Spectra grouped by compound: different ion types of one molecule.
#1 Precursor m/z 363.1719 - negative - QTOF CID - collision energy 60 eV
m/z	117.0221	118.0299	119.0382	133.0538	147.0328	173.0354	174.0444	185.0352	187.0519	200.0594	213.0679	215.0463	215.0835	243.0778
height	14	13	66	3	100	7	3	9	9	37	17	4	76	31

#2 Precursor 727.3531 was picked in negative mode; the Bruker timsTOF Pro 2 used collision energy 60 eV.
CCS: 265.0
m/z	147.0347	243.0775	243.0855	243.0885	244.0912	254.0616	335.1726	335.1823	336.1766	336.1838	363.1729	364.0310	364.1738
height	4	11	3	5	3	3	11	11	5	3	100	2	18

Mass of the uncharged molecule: 364.1792 from 363.1719 as [M-H]-, 364.1802 from 727.3531 as [2M-H]-.
State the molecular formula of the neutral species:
C22H24N2O3
Major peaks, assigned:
from the [M-H]- precursor, 243.0778 C13H11N2O3-, 215.0835 C12H11N2O2-, 200.0594 C11H8N2O2-, 147.0328 C8H5NO2-, 119.0382 C7H5NO-
SMILES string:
C1CCN(C(=O)c2ccc3c(c2)NC(=O)CO3)C1C(CC)c1ccccc1
